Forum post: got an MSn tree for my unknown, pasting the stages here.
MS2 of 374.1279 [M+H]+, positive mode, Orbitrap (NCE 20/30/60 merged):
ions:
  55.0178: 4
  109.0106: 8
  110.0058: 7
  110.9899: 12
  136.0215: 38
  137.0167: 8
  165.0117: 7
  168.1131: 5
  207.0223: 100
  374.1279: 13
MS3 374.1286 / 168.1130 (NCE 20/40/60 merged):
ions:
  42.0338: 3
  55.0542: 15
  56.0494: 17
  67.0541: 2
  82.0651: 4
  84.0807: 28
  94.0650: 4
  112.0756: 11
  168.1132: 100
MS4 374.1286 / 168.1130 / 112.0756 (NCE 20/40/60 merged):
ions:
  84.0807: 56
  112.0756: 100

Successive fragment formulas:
C17H20N5O3S+, minus C9H6N2O2S gives C8H14N3O+, minus C2H4N2 gives C6H10NO+
Question: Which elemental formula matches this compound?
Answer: C17H19N5O3S
Question: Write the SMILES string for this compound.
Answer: Cc1noc(C2CCN(C(=O)CCc3nnc(-c4ccsc4)o3)CC2)n1
